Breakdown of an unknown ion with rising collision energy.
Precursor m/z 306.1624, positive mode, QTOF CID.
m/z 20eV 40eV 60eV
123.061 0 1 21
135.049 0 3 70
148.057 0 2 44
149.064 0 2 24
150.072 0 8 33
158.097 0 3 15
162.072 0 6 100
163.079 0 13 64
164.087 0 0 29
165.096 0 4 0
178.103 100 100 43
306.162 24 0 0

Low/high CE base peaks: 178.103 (C11H13FN+) / 162.072 (C10H9FN+).
Precursor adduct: [M+H]+
Which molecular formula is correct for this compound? C16H20FN3O2
Please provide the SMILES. Cc1ccc(F)c2c1CCCN2CC(=O)N1CCNC(=O)C1
